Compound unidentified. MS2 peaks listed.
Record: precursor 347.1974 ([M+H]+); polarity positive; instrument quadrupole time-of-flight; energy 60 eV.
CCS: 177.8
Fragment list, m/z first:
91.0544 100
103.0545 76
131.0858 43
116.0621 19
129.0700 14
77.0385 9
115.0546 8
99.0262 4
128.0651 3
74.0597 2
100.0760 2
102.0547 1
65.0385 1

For [M+H]+ the neutral molecule weighs 347.1974 - 1.0073 = 346.1901.
Taking C19H26N2O4 from the 39 candidates at 10 ppm (+2.5 ppm error, RDBE 8).
Interpretation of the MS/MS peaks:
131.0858 C10H11+, loss of C9H16N2O4
129.0700 C10H9+, loss of C9H18N2O4
116.0621 C9H8+, loss of C10H19N2O4
103.0545 C8H7+, loss of C11H20N2O4
91.0544 C7H7+, loss of C12H20N2O4
Result: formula C19H26N2O4, SMILES C1C(CN(C)CC(=O)O)OCCN1C(=O)C1(c2ccccc2)CCC1
